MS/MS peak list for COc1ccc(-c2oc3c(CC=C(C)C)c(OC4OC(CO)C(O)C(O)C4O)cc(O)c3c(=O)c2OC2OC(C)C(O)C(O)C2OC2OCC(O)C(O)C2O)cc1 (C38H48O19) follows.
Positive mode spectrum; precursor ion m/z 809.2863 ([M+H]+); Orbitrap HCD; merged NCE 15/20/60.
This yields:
- Abundant [above 30% of base peak]: 85.0280 97.0280 313.0708 369.1334 531.1858
- Less abundant [5-30%]: 57.0332 71.0487 73.0280 83.0487 115.0385 129.0541 225.0756
